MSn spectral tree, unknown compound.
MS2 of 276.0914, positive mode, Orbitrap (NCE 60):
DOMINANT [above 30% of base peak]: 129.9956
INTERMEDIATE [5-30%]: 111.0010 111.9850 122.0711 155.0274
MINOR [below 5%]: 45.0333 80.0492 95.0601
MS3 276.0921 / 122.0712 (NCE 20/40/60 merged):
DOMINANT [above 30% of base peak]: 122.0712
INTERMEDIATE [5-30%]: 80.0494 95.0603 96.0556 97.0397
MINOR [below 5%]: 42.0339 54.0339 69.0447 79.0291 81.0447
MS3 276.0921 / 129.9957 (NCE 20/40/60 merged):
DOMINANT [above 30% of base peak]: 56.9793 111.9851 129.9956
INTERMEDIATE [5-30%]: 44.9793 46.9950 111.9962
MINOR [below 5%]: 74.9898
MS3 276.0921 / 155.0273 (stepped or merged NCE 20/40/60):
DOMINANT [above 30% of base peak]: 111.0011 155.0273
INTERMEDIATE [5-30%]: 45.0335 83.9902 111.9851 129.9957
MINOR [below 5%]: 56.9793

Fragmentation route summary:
C12H14N5OS+, minus C6H6N2OS gives C6H8N3+
C12H14N5OS+, minus C6H7N3 gives C6H7N2OS+
Question: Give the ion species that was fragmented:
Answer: [M+H]+
Question: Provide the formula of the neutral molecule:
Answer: C12H13N5OS
Question: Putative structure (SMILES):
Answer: O=C(c1cscn1)N1CCN(c2ncccn2)CC1
